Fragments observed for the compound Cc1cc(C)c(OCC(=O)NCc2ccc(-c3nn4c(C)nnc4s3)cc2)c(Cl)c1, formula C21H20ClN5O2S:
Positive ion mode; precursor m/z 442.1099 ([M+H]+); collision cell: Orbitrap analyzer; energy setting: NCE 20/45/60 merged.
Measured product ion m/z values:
strong (>30%): 131.0601 442.1100 [C21H21ClN5O2S+]
medium (5-30%): 104.0493 [C7H6N+] 115.0196 116.0493 [C8H6N+] 145.0758 197.0821 229.0544 [C11H9N4S+] 230.0622 287.0841 [C17H16ClO2+]
weak (<5%): 244.0652 [C11H10N5S+] 257.0492 [C12H9N4OS+]
